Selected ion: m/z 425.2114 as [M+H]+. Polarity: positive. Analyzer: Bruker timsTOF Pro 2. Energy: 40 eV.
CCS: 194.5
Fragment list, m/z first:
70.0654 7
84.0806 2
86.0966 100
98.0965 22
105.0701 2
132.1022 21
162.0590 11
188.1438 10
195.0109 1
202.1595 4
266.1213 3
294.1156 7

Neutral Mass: 424.2032
Precursor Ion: C21H33N2O5S+
Fragments: 132.1022 C6H14NO2+, 98.0965 C6H12N+, 86.0966 C5H12N+
Diagnostic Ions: 86.0966 = leucine/isoleucine immonium
Formula: C21H32N2O5S
Rdbe: 7
Groups: carboxylic acid; amide; sulfonamide; benzene ring
Smiles: CC(C)CC(NC(=O)CCc1ccc(S(=O)(=O)N2CCCCCC2)cc1)C(=O)O
